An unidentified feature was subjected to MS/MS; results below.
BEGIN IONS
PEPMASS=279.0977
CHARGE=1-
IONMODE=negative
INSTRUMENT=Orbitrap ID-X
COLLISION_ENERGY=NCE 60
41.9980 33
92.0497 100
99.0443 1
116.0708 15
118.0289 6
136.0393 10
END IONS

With [M-H]- as the ion type, we get M = 279.0977 + 1.0073 = 280.1050.
Formula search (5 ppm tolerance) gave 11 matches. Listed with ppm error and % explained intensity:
C8H17ClN6O3 -0.3 ppm, 90%
C14H17FN2OS +1.5 ppm, 84%
C11H18F2N2O2S -2.6 ppm, 96%
C13H16N2O5 -3.4 ppm, 100%
C9H12F4N6 -3.5 ppm, 60%
C13H16N2O5 accounts for m/z 118.0289 as C7H4NO-, something the runner-up C11H18F2N2O2S cannot do.
Fragment-based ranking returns C13H16N2O5; error = -3.4 ppm, RDBE = 7.
Fragment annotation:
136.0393 C7H6NO2-, loss of C6H9NO3
118.0289 C7H4NO-, loss of C6H11NO4
116.0708 C5H10NO2-, loss of C8H5NO3
92.0497 C6H6N-, loss of C7H9NO5
41.9980 CNO-, loss of C12H15NO4; cyanate
Annotated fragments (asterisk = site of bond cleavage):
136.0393 *Nc1ccccc1C(=O)O
116.0708 *NC(C(=O)O)C(C)C
92.0497 *Nc1ccccc1*
Record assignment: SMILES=CC(C)C(NC(=O)Nc1ccccc1C(=O)O)C(=O)O; formula=C13H16N2O5
Name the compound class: Amino acids, peptides, and analogues
